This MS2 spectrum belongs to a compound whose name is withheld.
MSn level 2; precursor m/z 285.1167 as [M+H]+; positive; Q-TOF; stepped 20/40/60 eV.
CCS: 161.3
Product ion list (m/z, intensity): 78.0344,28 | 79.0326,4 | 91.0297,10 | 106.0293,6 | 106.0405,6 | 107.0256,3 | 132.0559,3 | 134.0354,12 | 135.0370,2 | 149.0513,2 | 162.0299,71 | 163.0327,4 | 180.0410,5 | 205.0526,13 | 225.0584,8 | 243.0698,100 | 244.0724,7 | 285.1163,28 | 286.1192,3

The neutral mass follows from [M+H]+ as 285.1167 - 1.0073 = 284.1094 Da.
Mass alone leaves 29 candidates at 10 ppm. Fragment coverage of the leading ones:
C13H18FN2O2P +1.5 ppm, 70%
C12H14F2N4O2 +3.3 ppm, 93%
C14H20O4S +4.2 ppm, 76%
C7H15ClF2N8 +6.3 ppm, 79%
Formula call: C12H14F2N4O2 | +3.3 ppm | RDBE 7
My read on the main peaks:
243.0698 C9H9F2N4O2+, loss of propene (C3H6)
225.0584 C9H7F2N4O+, loss of C3H8O
162.0299 C7H4N3O2+, loss of C5H11F2N
134.0354 C6H4N3O+, loss of C6H11F2NO
106.0405 C5H4N3+, loss of C7H11F2NO2
Substructures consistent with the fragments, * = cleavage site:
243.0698 *N(CC(F)F)C(=O)c1cccn2c(=O)[nH]nc12
162.0299 *C(=O)c1cccn2c(=O)[nH]nc12
134.0354 *c1cccn2c(=O)[nH]nc12
Match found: C12H14F2N4O2 / c12n[nH]c(=O)n1cccc2C(=O)N(CC(F)F)C(C)C
